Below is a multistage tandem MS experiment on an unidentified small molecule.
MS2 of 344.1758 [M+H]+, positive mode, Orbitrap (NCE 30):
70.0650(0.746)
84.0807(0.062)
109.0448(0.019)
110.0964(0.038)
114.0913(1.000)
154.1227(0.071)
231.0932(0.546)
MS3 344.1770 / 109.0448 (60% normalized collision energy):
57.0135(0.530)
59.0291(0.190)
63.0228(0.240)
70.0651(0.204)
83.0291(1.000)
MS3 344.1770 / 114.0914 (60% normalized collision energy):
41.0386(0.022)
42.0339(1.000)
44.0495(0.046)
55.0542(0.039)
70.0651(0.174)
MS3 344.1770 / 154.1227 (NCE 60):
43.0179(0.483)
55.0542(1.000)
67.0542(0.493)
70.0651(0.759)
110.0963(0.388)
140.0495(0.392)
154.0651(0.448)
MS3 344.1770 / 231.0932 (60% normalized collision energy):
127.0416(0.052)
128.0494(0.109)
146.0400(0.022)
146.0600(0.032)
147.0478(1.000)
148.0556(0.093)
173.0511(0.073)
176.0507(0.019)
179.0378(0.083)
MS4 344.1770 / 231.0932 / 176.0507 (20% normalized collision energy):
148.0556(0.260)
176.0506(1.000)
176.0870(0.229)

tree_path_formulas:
C19H23FN3O2+, minus C13H11FN2O gives C6H12NO+
C19H23FN3O2+, minus C10H7FN2O gives C9H16NO+
C19H23FN3O2+, minus C6H11NO gives C13H12FN2O+, minus C3H5N gives C10H7FNO+
Q: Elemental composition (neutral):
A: C19H22FN3O2
Q: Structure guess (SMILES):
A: O=C(NCC1CCN1C1CCOCC1)c1cc(F)c2ncccc2c1
